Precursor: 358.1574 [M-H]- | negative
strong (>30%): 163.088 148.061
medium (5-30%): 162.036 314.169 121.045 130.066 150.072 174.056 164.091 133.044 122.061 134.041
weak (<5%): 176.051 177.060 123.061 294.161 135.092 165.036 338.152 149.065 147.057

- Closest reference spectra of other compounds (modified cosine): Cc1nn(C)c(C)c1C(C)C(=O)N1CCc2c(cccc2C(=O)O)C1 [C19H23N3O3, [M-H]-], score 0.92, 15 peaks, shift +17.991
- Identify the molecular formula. C19H22FN3O3
- double_bond_equivalents: 10
- What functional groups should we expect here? carboxylic acid; amide; benzene ring; pyrazole; aryl fluoride
- Structure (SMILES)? Cc1nn(C)c(C)c1C(C)C(=O)N1CCc2c(F)ccc(C(=O)O)c2C1
- Instrument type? Bruker timsTOF Pro 2
- Collision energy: 40 eV
- Collision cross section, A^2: 177.6
